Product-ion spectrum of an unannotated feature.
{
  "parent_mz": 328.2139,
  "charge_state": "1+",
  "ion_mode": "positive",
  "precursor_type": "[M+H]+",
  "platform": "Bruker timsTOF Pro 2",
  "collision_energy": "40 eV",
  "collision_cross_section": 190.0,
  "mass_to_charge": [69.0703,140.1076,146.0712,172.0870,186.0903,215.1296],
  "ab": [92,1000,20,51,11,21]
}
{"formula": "C18H25N5O", "smiles": "N#Cc1cccc(N2CCN(CCNC(=O)C3CCCC3)CC2)n1"}
